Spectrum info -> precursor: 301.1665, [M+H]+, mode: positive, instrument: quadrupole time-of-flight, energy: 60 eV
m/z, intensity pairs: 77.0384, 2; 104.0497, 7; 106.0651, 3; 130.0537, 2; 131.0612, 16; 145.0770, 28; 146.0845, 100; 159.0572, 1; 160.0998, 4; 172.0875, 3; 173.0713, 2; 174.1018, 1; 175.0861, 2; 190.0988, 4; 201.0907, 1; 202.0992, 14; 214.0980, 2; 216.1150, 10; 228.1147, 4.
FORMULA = C16H20N4O2
GROUPS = amide, lactam, benzene ring, imidazole
SMILES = CCN(C(=O)c1ccc2nc(C)n(C)c2c1)C1CCNC1=O
NAME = N-ethyl-1,2-dimethyl-N-(2-oxopyrrolidin-3-yl)-1H-1,3-benzodiazole-6-carboxamide
